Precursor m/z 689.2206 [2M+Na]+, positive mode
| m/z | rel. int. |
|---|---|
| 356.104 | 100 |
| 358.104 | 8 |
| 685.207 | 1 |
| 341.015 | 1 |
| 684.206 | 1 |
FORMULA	C16H19N3O3S
INSTRUMENT	Bruker timsTOF Pro 2
COLLISION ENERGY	stepped 20/40/60 eV
CCS	238.5
